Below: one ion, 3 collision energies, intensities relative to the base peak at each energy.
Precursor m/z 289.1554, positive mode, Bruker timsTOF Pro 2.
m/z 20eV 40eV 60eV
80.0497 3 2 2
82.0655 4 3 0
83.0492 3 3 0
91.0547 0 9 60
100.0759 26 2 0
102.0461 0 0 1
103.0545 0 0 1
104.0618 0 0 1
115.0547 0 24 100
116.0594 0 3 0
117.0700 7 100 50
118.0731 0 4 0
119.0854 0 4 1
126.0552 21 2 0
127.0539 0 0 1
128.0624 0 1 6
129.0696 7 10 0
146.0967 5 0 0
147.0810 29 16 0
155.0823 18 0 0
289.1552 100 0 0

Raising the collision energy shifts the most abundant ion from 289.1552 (C16H21N2O3+) to 115.0547 (C9H7+).
Q: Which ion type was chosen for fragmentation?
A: [M+H]+
Q: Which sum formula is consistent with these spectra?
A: C16H20N2O3
Q: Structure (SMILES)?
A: O=C(NCc1cccc2c1CCOC2)N1CC2CC2(O)C1
